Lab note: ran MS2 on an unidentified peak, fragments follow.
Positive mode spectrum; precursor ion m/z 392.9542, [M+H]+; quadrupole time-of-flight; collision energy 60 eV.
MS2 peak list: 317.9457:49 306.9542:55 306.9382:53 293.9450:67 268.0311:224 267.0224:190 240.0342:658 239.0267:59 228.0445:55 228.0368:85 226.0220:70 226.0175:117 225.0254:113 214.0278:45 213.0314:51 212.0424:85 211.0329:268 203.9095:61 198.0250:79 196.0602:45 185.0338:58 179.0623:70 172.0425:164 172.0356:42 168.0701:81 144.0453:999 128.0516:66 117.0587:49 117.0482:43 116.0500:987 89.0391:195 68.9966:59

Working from [M+H]+: M = 392.9542 - 1.0073 = 391.9469 Da.
Elemental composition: C15H9BrN2O4S, +0.7 ppm, RDBE 12.
Fragment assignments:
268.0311 C14H8N2O2S+, loss of CH2BrO2
267.0224 C14H7N2O2S+, loss of CH3BrO2
239.0267 C13H7N2OS+, loss of C2H3BrO3
89.0391 C7H5+, loss of C8H5BrN2O4S
Substructures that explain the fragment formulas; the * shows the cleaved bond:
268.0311 *c1cc2c(=O)[nH]c(C=Cc3ccc(O)c(*)c3)nc2s1
267.0224 *c1cc2c(=O)[nH]c(C=Cc3ccc(O)c(*)c3)nc2s1
What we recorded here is 5-(2-{6-bromo-4-oxo-3H,4H-thieno[2,3-d]pyrimidin-2-yl}ethenyl)-2-hydroxybenzoic acid, with formula C15H9BrN2O4S and SMILES O=C(O)c1cc(C=Cc2nc3sc(Br)cc3c(=O)[nH]2)ccc1O.
